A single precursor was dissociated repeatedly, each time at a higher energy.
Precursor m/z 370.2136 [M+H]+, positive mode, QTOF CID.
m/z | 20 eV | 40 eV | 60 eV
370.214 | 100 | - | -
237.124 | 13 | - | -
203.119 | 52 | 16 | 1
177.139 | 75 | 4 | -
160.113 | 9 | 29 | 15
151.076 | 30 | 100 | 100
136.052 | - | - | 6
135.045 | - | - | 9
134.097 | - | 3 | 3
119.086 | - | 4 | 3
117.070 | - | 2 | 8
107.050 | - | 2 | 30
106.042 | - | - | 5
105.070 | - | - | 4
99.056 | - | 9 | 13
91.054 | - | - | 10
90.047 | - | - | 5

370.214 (C21H28N3O3+) rules the low-energy spectrum, and 151.076 (C9H11O2+) rules the high-energy one.
FORMULA: C21H27N3O3
SMILES: COc1ccc(CNC(=O)NCCN2CCc3ccccc3C2)cc1OC
